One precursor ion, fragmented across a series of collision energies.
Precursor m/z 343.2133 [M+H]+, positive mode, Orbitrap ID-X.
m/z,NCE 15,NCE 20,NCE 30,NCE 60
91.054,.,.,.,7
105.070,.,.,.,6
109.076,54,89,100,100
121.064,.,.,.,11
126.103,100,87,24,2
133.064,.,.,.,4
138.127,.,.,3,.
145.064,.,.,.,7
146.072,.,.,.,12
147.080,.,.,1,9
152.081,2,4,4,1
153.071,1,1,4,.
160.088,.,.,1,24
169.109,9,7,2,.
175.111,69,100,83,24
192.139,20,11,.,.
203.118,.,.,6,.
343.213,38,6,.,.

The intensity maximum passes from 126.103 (C6H12N3+) at low energy to 109.076 (C6H9N2+) at high energy.
FRAGMENTS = 192.139 C12H18NO+, 175.111 C12H15O+, 126.103 C6H12N3+, 121.064 C8H9O+, 109.076 C6H9N2+
FORMULA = C19H26N4O2
SMILES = COc1cccc2c1CCCC(NC(=O)NCCc1cnn(C)c1)C2
